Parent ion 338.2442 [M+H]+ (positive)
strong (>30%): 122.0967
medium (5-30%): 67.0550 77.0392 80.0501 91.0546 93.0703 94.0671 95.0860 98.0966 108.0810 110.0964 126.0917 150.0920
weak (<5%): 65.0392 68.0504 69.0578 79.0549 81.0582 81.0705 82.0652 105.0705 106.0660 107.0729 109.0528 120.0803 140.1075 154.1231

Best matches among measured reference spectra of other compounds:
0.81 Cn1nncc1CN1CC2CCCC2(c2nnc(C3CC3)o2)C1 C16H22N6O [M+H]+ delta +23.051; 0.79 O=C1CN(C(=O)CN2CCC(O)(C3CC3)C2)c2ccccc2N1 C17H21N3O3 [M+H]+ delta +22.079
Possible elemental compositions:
C18H31N3O3 (+1.1 ppm), C16H33F2N3S (+1.8 ppm), C13H32ClN7O (+3.7 ppm), C18H34ClF2N (+6.3 ppm), C13H29F2N7O (-9.6 ppm); 16 CHNOPSFCl formulas within 10 ppm
Based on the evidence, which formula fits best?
C18H31N3O3
Major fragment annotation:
122.0967 C8H12N+; 93.0703 C7H9+; 91.0546 C7H7+
Precursor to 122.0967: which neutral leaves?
C10H20N2O3
How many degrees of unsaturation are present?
5
So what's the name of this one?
2-(3-cyclopropyl-3-hydroxypyrrolidin-1-yl)-N-[3-(2-oxoazepan-1-yl)propyl]acetamide
Identify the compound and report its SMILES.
O=C(CN1CCC(O)(C2CC2)C1)NCCCN1CCCCCC1=O
MS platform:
Bruker timsTOF Pro 2
Which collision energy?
60 eV
Collision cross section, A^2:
180.9
